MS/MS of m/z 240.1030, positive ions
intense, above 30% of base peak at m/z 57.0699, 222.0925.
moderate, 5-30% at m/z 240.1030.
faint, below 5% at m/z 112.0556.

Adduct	[M+H]+
Candidate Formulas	C12H14FNO3 (-0.2 ppm), C7H15ClFN5O (+3.4 ppm), C6H15FN5O2P (+4.1 ppm), C9H15F2NO4 (-5.0 ppm); 8 CHNOPSFCl formulas within 5 ppm
Formula	C12H14FNO3
Fragments	222.0925 C12H13FNO2+; 57.0699 C4H9+
Groups	carboxylic acid, amide, benzene ring, aryl fluoride
Smiles	CC(C)(C)C(=O)Nc1ccc(F)c(C(=O)O)c1
Name	5-(2,2-dimethylpropanamido)-2-fluorobenzoic acid
Instrument	Orbitrap ID-X
Collision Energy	30% (normalized)
